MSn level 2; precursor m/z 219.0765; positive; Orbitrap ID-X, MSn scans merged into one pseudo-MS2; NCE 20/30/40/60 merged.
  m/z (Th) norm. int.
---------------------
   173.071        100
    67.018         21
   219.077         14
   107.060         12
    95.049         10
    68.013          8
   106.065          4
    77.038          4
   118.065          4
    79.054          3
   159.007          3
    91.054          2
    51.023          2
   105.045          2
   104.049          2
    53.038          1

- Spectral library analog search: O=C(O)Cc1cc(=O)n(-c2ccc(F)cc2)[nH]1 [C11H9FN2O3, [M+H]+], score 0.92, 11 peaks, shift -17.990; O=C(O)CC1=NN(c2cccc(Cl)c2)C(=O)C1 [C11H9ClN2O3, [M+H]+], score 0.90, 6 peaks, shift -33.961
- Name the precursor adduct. [M+H]+
- Neutral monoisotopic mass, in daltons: 218.0691
- Anyone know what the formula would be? C11H10N2O3
- Elemental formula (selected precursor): C11H11N2O3+
- Write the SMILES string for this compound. O=C(O)CC1=NN(c2ccccc2)C(=O)C1
